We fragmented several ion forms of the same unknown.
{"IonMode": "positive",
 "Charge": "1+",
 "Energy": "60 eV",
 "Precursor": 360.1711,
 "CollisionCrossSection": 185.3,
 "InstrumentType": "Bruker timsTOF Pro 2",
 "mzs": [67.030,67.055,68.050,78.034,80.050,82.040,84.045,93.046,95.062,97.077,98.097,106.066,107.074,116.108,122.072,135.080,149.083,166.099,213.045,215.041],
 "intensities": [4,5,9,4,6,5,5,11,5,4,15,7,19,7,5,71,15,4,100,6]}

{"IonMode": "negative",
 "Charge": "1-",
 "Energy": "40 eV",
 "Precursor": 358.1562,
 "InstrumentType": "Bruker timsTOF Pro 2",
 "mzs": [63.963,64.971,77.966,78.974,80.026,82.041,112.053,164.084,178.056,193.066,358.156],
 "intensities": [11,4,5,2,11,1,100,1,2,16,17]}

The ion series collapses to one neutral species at 359.1638 from 360.1711 as [M+H]+, 359.1635 from 358.1562 as [M-H]-.
Which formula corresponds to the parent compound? C14H25N5O4S
MS2 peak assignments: from the [M+H]+ precursor, 213.045 C7H9N4O2S+; 149.083 C7H9N4+; 98.097 C6H12N+; 93.046 C5H5N2+; 68.050 C4H6N+
Assigned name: N-[2-(methoxymethyl)-5H,6H,7H,8H-[1,2,4]triazolo[1,5-a]pyridin-8-yl]-2,6-dimethylmorpholine-4-sulfonamide
Write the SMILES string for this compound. COCc1nc2n(n1)CCCC2NS(=O)(=O)N1CC(C)OC(C)C1
